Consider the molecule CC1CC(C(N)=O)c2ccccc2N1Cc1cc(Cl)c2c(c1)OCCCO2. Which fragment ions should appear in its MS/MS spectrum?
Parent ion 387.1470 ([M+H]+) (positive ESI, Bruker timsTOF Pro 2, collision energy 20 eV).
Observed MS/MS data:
MAJOR: 197.0371. MODERATE: 342.1264. MINOR: 387.1478.
Collision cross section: 190.9
